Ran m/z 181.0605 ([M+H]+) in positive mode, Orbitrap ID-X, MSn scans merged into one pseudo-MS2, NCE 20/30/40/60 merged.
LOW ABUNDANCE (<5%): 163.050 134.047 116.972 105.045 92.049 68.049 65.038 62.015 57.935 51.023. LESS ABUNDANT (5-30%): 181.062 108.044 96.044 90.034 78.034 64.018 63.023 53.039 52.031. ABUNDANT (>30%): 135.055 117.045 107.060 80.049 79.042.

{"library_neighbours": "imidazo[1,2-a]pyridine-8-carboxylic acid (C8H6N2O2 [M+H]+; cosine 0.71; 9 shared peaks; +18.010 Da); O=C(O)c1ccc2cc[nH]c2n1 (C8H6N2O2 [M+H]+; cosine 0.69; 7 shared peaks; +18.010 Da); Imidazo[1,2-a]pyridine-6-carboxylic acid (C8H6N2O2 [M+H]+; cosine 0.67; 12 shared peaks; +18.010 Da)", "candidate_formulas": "C6H10F2N2S (-0.3 ppm), C8H8N2O3 (-1.5 ppm)", "formula": "C8H8N2O3", "neutral_losses": "CH2O2 (formic acid (or H2O + CO)) to 135.055", "class": "Amino acids, peptides, and analogues", "name": "Nicotinuric acid", "smiles": "O=C(O)CNC(=O)c1cccnc1"}
